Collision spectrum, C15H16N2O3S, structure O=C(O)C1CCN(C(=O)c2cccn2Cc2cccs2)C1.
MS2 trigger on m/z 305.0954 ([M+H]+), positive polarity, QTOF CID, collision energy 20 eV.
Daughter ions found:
<peaks>
97.0113/100.0
142.0502/24.3
221.0926/20.4
190.0330/17.1
305.0956/9.7
212.0739/2.8
</peaks>
